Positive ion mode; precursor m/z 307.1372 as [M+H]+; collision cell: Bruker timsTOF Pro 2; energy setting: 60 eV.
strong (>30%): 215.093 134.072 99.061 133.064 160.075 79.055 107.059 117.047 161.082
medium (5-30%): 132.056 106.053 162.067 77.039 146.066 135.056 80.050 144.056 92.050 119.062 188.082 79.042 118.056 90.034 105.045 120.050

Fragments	215.093 C11H11N4O+, 161.082 C8H9N4+, 160.075 C10H10NO+, 99.061 C6H8F+, 80.050 C5H6N+
Formula	C15H16F2N4O
Smiles	O=C(Nc1ccc(-n2cncn2)cc1)C1CCC(F)(F)CC1
